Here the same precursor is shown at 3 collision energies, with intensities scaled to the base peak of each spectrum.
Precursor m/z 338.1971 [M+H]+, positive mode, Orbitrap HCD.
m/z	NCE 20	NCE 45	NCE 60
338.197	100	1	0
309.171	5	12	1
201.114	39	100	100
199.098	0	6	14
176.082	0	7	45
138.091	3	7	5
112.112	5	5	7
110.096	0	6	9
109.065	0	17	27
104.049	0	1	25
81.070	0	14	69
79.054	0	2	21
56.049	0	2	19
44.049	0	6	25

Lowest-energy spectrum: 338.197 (C19H24N5O+) on top. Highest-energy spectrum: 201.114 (C11H13N4+) on top.
Question: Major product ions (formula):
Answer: 309.171 C18H21N4O+, 201.114 C11H13N4+, 199.098 C11H11N4+, 109.065 C7H9O+, 104.049 C7H6N+, 81.070 C6H9+, 79.054 C6H7+, 56.049 C3H6N+
Question: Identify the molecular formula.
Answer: C19H23N5O
Question: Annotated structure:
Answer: O=C(C1CC12CCNCC2)N1CCn2c(nnc2-c2ccccc2)C1
